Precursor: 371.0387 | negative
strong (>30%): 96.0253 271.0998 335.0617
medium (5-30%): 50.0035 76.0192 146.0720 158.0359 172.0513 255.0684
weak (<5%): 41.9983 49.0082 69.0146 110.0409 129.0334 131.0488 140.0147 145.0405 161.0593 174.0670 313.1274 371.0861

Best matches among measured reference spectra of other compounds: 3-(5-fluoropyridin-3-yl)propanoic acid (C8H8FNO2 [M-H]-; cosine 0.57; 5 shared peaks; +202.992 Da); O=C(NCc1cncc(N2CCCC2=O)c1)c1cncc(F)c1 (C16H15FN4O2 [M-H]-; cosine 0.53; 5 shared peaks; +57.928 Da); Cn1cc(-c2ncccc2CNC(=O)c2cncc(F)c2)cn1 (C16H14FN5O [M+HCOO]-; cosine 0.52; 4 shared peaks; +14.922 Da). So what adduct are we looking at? [M+Cl]-. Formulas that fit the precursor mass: C14H13FN4O3S (+0.2 ppm), C13H15ClF2N2O4 (+1.4 ppm), C17H18ClO3P (+3.2 ppm), C7H16ClF2N6O3P (+4.4 ppm); 54 CHNOPSFCl formulas within 5 ppm. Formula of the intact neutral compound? C14H13FN4O3S. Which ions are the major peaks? 335.0617 C14H12FN4O3S-; 271.0998 C14H12FN4O-; 96.0253 C5H3FN-. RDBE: 10. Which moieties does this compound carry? amide; aniline nitrogen; sulfonamide; benzene ring; pyridine; aryl fluoride. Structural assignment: CN1c2ccc(NC(=O)c3cncc(F)c3)cc2N(C)S1(=O)=O. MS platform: Orbitrap ID-X, MSn scans merged into one pseudo-MS2. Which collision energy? NCE 15/20/40/60 merged.
